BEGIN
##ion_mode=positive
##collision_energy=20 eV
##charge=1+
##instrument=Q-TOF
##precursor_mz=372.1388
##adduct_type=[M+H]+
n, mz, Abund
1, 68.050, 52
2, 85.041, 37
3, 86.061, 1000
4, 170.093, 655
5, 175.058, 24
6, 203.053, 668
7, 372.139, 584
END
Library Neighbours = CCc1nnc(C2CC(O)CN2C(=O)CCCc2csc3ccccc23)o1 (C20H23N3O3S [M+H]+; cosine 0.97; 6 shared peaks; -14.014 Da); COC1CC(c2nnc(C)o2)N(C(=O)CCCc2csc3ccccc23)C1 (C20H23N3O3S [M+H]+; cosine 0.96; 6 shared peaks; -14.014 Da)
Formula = C19H21N3O3S
Precursor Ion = C19H22N3O3S+
Fragments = 203.053 C12H11OS+; 170.093 C7H12N3O2+; 86.061 C4H8NO+
Smiles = Cc1nnc(C2CC(O)CN2C(=O)CCCc2csc3ccccc23)o1
